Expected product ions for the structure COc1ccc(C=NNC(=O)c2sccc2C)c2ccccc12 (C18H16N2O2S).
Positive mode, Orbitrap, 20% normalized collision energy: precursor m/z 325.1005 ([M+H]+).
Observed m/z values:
325.100, 100; 227.081, 12; 184.076, 77
169.052, 10; 167.027, 11; 142.032, 26
140.016, 4; 125.005, 65; 112.021, 3
99.026, 4
